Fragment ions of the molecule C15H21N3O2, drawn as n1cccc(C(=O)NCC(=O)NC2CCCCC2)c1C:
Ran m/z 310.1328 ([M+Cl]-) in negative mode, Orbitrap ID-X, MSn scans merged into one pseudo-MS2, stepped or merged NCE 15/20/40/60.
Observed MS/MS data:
over 30%	310.1321	274.1552	92.0506
5 to 30%	67.0297	181.0983	153.1033	41.9984	149.0721
